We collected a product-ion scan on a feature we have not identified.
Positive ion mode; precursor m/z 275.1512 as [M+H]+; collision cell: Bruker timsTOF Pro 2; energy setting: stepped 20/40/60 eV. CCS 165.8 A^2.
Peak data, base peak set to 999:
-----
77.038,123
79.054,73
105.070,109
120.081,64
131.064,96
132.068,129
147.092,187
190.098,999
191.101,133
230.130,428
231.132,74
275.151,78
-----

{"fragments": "230.130 C13H16N3O+, 190.098 C10H12N3O+, 105.070 C8H9+, 77.038 C6H5+", "neutral_losses": "CH3NO (formamide (or NH3 + CO)) to 230.130", "formula": "C14H18N4O2", "rdbe": "8", "name": "2-[2-(2,5-dimethylphenyl)-5-oxo-2,5-dihydro-1H-1,2,4-triazol-1-yl]butanamide", "smiles": "CCC(C(N)=O)n1c(=O)ncn1-c1cc(C)ccc1C"}
